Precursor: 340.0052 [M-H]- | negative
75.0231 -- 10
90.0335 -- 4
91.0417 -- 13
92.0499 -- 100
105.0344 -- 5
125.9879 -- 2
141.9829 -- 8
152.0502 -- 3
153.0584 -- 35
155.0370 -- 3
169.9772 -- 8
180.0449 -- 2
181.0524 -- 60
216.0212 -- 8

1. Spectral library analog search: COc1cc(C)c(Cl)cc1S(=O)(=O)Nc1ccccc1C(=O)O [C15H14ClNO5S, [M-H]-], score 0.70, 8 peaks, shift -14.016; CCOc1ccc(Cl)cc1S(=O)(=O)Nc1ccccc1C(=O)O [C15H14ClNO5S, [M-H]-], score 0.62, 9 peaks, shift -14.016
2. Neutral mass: 341.0125
3. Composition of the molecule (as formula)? C14H12ClNO5S
4. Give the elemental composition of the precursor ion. C14H11ClNO5S-
5. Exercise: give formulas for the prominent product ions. 169.9772 C7H3ClO3-; 105.0344 C7H5O-; 92.0499 C6H6N-; 90.0335 C6H4N-; 75.0231 C6H3-
6. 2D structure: Clc1cc(C(=O)O)c(OC)cc1S(=O)(=O)Nc1ccccc1
7. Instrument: Bruker timsTOF Pro 2
8. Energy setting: 60 eV
9. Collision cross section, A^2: 179.3
